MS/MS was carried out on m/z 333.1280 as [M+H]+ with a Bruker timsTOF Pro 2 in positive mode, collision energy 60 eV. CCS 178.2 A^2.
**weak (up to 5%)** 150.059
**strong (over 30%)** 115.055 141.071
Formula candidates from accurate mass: C15H25O4PS (-1.2 ppm), C17H20N2O3S (+3.8 ppm), C9H24N4O5S2 (+5.8 ppm), C11H20ClF3N4O2 (-5.9 ppm), C12H20F4N2O2S (+7.7 ppm); 72 CHNOPSFCl formulas within 10 ppm. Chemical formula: C17H20N2O3S. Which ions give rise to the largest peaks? 150.059 C5H12NO2S+, 141.071 C11H9+. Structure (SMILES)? CS(=O)(=O)C1CCN(C(=O)NCc2ccc3ccccc3c2)C1. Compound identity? 3-methanesulfonyl-N-[(naphthalen-2-yl)methyl]pyrrolidine-1-carboxamide.
